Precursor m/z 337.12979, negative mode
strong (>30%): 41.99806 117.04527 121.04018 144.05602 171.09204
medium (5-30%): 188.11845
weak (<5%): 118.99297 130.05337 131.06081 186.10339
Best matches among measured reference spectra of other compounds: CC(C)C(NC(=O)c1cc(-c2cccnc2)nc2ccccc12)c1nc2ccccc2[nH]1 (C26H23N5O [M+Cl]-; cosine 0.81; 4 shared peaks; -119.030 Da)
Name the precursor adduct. [M-H]-
What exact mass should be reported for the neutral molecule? 338.1379
Which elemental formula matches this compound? C18H18N4O3
For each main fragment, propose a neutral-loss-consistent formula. 171.09204 C11H11N2-, 121.04018 C6H5N2O-, 41.99806 CNO-
Do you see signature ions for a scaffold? 41.99806 = cyanate
Output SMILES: c1cc(C(=O)O)cnc1C(=O)NC(c1nc2ccccc2[nH]1)C(C)C
Instrument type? Orbitrap ID-X
Collision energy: NCE 60%
